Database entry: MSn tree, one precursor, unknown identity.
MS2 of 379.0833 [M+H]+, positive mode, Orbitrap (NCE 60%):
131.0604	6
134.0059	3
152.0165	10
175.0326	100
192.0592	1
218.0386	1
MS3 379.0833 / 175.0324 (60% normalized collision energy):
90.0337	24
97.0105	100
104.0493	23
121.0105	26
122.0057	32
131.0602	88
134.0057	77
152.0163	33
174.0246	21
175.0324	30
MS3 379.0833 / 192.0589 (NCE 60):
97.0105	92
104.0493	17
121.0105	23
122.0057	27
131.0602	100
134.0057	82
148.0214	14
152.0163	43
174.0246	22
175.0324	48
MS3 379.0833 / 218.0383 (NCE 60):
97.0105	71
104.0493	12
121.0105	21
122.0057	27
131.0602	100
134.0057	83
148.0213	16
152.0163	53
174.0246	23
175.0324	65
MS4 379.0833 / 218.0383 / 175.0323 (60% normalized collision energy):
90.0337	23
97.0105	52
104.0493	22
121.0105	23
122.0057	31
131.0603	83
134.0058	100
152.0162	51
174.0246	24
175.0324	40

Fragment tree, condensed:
C17H14F3N4OS+, minus C8H7F3N2O gives C9H7N2S+
C17H14F3N4OS+, minus C8H4F3NO gives C9H10N3S+
C17H14F3N4OS+, minus C7H6F3N gives C10H8N3OS+, minus CHNO gives C9H7N2S+
{"formula": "C17H13F3N4OS", "smiles": "FC(F)(F)c1ccc(NC(=O)NCc2nccnc2-c2ccsc2)cc1"}
